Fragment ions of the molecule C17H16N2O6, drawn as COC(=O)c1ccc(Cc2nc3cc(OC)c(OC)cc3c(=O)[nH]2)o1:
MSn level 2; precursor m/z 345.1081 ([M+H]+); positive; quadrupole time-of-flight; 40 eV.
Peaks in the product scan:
strong (>30%): 243.0767 257.0925
medium (5-30%): 139.0394 189.0664 190.0499 192.0660 200.0584 213.0668 219.0765 228.0537 241.0611 242.0687 269.0563 285.0867 297.0510 313.0824
CCS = 178.8
